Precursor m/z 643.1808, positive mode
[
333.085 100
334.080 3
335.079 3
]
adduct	[2M+Na]+
formula	C15H16F2N2OS
instrument	Bruker timsTOF Pro 2
collision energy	40 eV
ccs	229.0
